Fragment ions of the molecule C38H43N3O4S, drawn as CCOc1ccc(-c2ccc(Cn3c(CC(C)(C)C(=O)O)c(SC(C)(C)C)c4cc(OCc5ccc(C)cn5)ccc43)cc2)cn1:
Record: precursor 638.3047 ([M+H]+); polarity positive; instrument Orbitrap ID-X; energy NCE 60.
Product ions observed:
s 30-100%: 184.0757, 212.1070 | m 5-30%: 107.0729 | w 0-5%: 106.0650, 138.0371, 156.0807, 249.1023, 283.0900
